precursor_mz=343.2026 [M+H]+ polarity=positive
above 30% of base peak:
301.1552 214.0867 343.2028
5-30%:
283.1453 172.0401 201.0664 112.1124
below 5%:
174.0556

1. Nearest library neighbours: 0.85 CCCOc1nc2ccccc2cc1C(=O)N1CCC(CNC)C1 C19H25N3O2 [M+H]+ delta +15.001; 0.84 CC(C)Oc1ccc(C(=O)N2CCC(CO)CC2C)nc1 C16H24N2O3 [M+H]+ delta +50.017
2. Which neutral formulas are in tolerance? C18H31O4P (-2.0 ppm), C20H26N2O3 (+2.9 ppm), C25H26O (-8.9 ppm), C17H28ClFN4 (-9.7 ppm); 39 CHNOPSFCl formulas within 10 ppm
3. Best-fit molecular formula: C20H26N2O3
4. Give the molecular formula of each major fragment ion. 301.1552 C17H21N2O3+, 283.1453 C17H19N2O2+, 214.0867 C13H12NO2+
5. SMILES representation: CCCOc1nc2ccccc2cc1C(=O)N1CCC(O)C(C)(C)C1
6. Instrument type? Bruker timsTOF Pro 2
7. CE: 20 eV
8. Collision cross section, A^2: 186.0
